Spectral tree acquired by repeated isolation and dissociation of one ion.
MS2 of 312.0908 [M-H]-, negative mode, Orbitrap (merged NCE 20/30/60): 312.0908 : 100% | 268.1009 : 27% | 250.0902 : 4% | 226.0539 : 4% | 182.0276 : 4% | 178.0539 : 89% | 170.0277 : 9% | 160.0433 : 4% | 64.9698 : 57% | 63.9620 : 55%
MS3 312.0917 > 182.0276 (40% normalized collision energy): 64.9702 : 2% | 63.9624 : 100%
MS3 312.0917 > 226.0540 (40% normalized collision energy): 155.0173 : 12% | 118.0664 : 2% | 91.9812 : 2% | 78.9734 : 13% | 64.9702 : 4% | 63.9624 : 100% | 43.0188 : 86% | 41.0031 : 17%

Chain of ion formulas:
C14H18NO5S- -(C6H10O3)-> C8H8NO2S-
C14H18NO5S- -(C4H6O2)-> C10H12NO3S-
Which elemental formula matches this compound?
C14H19NO5S
Any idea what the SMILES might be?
O=C(O)c1ccc(CS(=O)(=O)NCCC2CCCO2)cc1
